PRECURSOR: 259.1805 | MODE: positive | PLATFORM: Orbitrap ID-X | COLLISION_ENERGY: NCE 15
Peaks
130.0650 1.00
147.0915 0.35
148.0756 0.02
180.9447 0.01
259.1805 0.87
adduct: [M+H]+
neutral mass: 258.1732
formula: C16H22N2O
smiles: Cc1[nH]c2ccccc2c1NC(=O)CCC(C)(C)C
